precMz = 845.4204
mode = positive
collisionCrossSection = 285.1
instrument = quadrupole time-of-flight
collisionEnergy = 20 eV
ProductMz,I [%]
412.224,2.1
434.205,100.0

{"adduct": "[2M+Na]+", "formula": "C23H29N3O4"}
